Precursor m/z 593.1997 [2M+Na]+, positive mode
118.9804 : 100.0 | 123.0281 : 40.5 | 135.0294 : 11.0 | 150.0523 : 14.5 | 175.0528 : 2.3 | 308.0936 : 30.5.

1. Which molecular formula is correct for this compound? C14H15N5S
2. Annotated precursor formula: C28H30N10NaS2+
3. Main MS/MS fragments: 308.0936 C14H15N5NaS+
4. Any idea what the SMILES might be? CC(C)c1ccc(CSc2ccc3nnnn3n2)cc1
5. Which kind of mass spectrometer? Bruker timsTOF Pro 2
6. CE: 60 eV
7. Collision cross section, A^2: 238.0
